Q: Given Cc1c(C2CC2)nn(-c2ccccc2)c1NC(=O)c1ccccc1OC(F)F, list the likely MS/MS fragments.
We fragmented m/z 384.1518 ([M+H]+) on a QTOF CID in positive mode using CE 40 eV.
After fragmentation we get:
**intense, >30%** 123.025; 171.026
**moderate, 5-30%** 95.030; 121.029; 215.119; 224.119; 244.125; 249.102; 274.101; 275.109; 316.144; 364.146; 384.153
**faint, <5%** 183.089; 197.108; 223.087; 288.113; 289.135; 299.119; 300.116
